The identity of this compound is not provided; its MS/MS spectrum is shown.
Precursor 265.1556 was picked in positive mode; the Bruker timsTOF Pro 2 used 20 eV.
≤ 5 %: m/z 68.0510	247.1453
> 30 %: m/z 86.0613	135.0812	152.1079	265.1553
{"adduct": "[M+H]+", "formula": "C14H20N2O3", "name": "4-hydroxy-N-[2-(3-methoxyphenyl)ethyl]pyrrolidine-2-carboxamide", "smiles": "COc1cccc(CCNC(=O)C2CC(O)CN2)c1"}
